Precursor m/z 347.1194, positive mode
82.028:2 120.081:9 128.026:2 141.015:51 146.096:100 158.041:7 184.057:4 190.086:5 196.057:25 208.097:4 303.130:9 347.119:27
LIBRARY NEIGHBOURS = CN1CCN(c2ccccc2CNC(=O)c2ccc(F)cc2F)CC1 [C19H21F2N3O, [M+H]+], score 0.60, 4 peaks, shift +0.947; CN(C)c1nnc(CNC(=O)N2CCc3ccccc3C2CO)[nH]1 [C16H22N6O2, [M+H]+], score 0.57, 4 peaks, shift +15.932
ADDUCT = [M+H]+
FORMULA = C18H16F2N2O3
FRAGMENTS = 196.057 C10H8F2NO+; 146.096 C10H12N+; 141.015 C7H3F2O+
SMILES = O=C(NCC1CN(c2ccc(C)cc2)C(=O)O1)c1c(F)cccc1F
INSTRUMENT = Orbitrap ID-X
COLLISION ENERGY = NCE 20%
